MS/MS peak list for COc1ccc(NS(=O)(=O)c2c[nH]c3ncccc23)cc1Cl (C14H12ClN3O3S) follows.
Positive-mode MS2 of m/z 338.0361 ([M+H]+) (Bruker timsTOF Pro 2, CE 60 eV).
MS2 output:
78.034 3
91.042 29
114.011 20
117.045 4
118.053 100
133.040 8
142.006 58
